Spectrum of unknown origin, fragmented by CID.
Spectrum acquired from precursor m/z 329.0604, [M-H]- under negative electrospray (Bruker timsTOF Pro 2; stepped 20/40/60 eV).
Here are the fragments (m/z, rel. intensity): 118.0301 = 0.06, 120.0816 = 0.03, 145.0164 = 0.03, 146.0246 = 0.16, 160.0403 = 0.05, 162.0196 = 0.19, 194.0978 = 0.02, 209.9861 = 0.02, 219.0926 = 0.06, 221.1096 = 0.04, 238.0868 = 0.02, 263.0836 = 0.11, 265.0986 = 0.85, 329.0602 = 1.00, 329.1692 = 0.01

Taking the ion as [M-H]-, the neutral mass is 329.0604 + 1.0073 = 330.0677 Da.
The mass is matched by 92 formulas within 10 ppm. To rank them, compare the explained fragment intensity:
C16H14N2O4S +0.8 ppm, 100%
C13H15FN2O5S -2.7 ppm, 100%
C9H14N8O2S2 -1.3 ppm, 96%
C11H15ClN6O2S +3.3 ppm, 93%
Coverage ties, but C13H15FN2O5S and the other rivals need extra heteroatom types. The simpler C16H14N2O4S is right (+0.8 ppm; RDBE 11).
Fragment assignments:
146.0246 C8H4NO2-, loss of C8H9NO2S
118.0301 C7H4NO-, loss of C9H9NO3S
Observed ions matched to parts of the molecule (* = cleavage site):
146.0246 *c1ccc2c(c1)C(=O)NC2=O
Correct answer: Cc1ccc(C)c(NS(=O)(=O)c2ccc3c(c2)C(=O)NC3=O)c1 with formula C16H14N2O4S
